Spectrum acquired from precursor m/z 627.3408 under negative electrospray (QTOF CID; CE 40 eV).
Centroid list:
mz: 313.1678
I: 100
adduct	[2M-H]-
formula	C17H22N4O2
fragments	313.1678 C17H21N4O2-
groups	amide; benzene ring
smiles	CCC1CC(CC(=O)Nc2cccc(-c3nnc[nH]3)c2)CCO1
